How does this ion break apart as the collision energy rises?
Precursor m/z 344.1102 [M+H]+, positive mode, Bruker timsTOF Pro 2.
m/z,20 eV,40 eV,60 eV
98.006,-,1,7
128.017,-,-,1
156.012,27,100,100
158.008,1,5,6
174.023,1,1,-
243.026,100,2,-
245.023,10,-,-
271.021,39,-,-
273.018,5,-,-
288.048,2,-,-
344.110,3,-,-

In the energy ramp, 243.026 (C9H11N2O2S2+) starts as the base peak and 156.012 (C6H6NO2S+) ends as it.
- What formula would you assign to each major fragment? 271.021 C10H11N2O3S2+; 243.026 C9H11N2O2S2+; 156.012 C6H6NO2S+
- Which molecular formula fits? C14H21N3O3S2
- SMILES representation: COCc1nc(C(=O)N2CSCC2C(=O)NC(C)(C)C)cs1
